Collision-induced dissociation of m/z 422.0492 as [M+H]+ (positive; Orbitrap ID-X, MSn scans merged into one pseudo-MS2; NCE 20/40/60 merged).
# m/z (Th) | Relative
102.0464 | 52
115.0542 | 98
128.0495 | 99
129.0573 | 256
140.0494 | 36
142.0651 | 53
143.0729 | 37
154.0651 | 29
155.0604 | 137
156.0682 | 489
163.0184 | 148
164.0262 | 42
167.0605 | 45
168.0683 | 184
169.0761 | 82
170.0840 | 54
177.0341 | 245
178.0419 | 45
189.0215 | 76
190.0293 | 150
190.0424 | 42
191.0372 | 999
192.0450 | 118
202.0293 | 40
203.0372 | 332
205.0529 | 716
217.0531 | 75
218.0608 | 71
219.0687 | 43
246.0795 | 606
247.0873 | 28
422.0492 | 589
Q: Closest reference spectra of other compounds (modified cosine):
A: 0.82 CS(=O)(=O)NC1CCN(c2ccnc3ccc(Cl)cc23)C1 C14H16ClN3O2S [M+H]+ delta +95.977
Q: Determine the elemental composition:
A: C19H17Cl2N3O2S
Q: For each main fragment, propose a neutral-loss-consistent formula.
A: 246.0795 C13H13ClN3+; 205.0529 C11H10ClN2+; 191.0372 C10H8ClN2+
Q: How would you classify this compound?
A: Piperazines
Q: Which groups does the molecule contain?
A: sulfonamide, benzene ring, pyridine, piperazine, aryl chloride
Q: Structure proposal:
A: O=S(=O)(c1ccc(Cl)cc1)N1CCN(c2ccnc3cc(Cl)ccc23)CC1
